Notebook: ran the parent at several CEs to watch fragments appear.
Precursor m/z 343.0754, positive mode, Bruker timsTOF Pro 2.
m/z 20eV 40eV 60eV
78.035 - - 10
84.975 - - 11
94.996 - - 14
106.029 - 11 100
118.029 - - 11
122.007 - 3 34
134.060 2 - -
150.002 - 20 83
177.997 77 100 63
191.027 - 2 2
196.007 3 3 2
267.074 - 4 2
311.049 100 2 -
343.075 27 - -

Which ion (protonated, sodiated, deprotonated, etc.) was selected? [M+H]+. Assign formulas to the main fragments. 311.049 C16H11N2O3S+, 177.997 C8H4NO2S+, 150.002 C7H4NOS+, 122.007 C6H4NS+, 118.029 C7H4NO+. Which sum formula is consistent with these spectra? C17H14N2O4S. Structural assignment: COC(=O)c1ccccc1N(C)C(=O)c1csc(-c2ccoc2)n1.
